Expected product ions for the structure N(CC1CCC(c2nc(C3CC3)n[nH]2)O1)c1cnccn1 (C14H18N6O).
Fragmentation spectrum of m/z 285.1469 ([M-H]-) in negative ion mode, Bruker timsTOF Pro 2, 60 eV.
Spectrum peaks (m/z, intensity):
No.	mass/charge	height	Ion
1	93.044	6	C5H5N2-
2	94.040	32	C4H4N3-
3	106.040	3	C5H4N3-
4	108.057	4	C5H6N3-
5	120.056	4	C6H6N3-
6	121.064	20
7	132.057	3	C7H6N3-
8	134.073	9	C7H8N3-
9	136.052	6	C6H6N3O-
10	146.072	12	C8H8N3-
11	147.080	37
12	148.087	100	C8H10N3-
CCS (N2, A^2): 180.6
